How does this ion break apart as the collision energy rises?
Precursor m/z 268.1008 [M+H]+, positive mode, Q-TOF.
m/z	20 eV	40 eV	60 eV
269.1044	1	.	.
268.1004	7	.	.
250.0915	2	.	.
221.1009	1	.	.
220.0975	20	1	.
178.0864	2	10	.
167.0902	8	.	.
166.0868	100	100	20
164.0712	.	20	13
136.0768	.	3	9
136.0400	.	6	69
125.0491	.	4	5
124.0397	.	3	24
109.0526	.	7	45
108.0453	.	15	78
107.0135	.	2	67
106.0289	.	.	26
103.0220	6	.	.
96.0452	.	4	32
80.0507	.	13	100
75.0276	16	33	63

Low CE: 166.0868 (C9H12NO2+) most intense. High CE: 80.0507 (C5H6N+) most intense.
fragments: 220.0975 C12H14NO3+, 178.0864 C10H12NO2+, 166.0868 C9H12NO2+, 164.0712 C9H10NO2+, 136.0400 C7H6NO2+, 124.0397 C6H6NO2+, 109.0526 C6H7NO+, 108.0453 C6H6NO+
formula: C13H17NO3S
smiles: C(=O)(CCSC)Nc1ccc2c(c1)OCCCO2
